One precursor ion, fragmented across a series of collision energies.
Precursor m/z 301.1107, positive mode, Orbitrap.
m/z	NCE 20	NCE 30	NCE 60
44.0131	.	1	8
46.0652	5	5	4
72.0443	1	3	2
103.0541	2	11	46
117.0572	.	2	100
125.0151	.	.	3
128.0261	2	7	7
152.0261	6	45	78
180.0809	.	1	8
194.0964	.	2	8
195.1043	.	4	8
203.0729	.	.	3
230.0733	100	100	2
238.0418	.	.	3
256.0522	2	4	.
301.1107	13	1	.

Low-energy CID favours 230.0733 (C14H13ClN+), whereas high-energy CID favours 117.0572 (C8H7N+).
Precursor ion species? [M+H]+. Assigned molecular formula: C17H17ClN2O. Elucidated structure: CCN=C1Nc2ccc(Cl)cc2C(C)(c2ccccc2)O1. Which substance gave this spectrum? 6-chloro-N-ethyl-4-methyl-4-phenyl-3,1-benzoxazin-2-amine.
